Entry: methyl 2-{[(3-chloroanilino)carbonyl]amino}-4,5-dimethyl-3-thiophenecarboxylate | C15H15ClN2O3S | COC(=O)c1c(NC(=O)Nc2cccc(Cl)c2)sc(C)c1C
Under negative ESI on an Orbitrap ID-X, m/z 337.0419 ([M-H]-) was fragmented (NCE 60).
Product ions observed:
Tall [30-100%] | 152.0178 [C7H6NOS-]
Medium [5-30%] | 126.0117 [C6H5ClN-], 125.0068 [C6H5OS-], 124.0227 [C6H6NS-], 118.0299 [C7H4NO-]
Short [0-5%] | 98.0247
